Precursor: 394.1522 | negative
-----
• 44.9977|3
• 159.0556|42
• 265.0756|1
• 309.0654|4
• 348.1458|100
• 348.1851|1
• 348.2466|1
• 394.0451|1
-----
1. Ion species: [M+HCOO]-
2. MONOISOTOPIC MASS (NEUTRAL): 349.1539
3. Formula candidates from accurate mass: C19H19N5O2 (+0.4 ppm), C12H24F4N3O2P (-0.7 ppm), C15H24FNO7 (+0.9 ppm), C14H22F3N5S (-2.3 ppm); 27 CHNOPSFCl formulas within 5 ppm
4. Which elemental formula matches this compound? C19H19N5O2
5. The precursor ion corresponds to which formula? C20H20N5O4-
6. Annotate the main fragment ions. 348.1458 C19H18N5O2-; 159.0556 C9H7N2O-
7. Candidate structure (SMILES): O=C(Cc1n[nH]c(=O)c2ccccc12)NC1CCN(c2ccccn2)C1
8. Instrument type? Orbitrap ID-X
9. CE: 20% (normalized)
